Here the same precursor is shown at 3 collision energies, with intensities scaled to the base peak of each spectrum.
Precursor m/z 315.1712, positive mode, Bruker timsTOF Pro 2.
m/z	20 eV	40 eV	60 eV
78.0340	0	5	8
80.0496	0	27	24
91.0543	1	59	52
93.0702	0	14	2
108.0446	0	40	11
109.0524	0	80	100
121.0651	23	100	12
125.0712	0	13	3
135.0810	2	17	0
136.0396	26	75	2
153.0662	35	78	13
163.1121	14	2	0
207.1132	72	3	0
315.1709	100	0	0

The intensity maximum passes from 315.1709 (C18H23N2O3+) at low energy to 109.0524 (C6H7NO+) at high energy.
Adduct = [M+H]+
Fragments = 207.1132 C11H15N2O2+, 163.1121 C11H15O+, 153.0662 C7H9N2O2+, 136.0396 C7H6NO2+, 135.0810 C9H11O+, 125.0712 C6H9N2O+, 109.0524 C6H7NO+, 108.0446 C6H6NO+
Formula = C18H22N2O3
Smiles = COc1ccccc1C(C)(C)CNC(=O)c1ccn(C)c(=O)c1
